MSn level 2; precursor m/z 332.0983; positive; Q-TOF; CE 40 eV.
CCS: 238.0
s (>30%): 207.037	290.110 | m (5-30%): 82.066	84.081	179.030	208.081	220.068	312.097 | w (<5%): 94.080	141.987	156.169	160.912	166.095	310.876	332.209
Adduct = [M+Na]+
Candidate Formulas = C7H16ClF4N7 (-0.3 ppm), C15H14F3N3O (+0.6 ppm), C12H16ClN7O (-4.6 ppm); 41 CHNOPSFCl formulas within 10 ppm
Formula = C15H14F3N3O
Fragments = 290.110 C15H14F2N3O+; 220.068 C11H8F2N3+; 207.037 C10H5F2N2O+; 84.081 C5H10N+; 82.066 C5H8N+
Smiles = O=C(c1c[nH]nc1-c1c(F)cccc1F)N1CCCC1CF
Name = 3-(2,6-difluorophenyl)-4-[2-(fluoromethyl)pyrrolidine-1-carbonyl]-1H-pyrazole
